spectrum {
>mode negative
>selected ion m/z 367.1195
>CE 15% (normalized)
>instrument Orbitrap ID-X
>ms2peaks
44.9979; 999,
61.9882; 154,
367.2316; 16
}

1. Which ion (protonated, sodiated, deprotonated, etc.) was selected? [M+HCOO]-
2. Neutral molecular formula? C13H18N6O2S
3. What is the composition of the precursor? C14H19N6O4S-
4. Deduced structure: Cc1nccn1-c1ccc(N2CCN(S(C)(=O)=O)CC2)nn1
